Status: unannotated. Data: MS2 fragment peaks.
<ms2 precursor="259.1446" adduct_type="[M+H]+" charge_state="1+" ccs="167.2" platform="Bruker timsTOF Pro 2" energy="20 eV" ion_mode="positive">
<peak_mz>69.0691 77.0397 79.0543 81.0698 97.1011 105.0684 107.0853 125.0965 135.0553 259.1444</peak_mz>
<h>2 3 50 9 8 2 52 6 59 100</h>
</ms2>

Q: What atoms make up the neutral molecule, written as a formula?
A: C15H18N2O2
Q: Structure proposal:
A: n1c(-c2ccc(O)cc2)noc1CCC1CCCC1
